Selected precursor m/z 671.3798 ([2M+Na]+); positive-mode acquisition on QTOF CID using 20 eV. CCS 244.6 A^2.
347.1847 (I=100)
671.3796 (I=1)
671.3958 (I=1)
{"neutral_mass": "324.1950", "formula": "C19H24N4O"}
